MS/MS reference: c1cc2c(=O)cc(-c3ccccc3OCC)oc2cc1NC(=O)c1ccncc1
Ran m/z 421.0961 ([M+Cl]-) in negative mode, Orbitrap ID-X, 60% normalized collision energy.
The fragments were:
41.9980 (38) [CNO-]  61.9877 (303)  250.0500 (45) [C15H8NO3-]  278.0449 (999) [C16H8NO4-]  355.0713 (344) [C21H11N2O4-]  356.0783 (48)  357.0865 (46) [C21H13N2O4-]  385.1188 (87) [C23H17N2O4-]
